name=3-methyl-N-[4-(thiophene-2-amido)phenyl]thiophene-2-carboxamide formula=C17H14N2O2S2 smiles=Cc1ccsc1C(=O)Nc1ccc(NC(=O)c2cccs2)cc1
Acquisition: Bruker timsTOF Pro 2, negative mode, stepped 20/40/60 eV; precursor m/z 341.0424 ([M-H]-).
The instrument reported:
mz 70.997 intens 8 / mz 82.997 intens 40 = C4H3S- / mz 96.004 intens 3 = C5H4S- / mz 97.012 intens 48 = C5H5S- / mz 159.019 intens 11 = C8H3N2O2- / mz 243.024 intens 69 = C12H7N2O2S- / mz 257.040 intens 47 = C13H9N2O2S- / mz 341.043 intens 100 = C17H13N2O2S2-
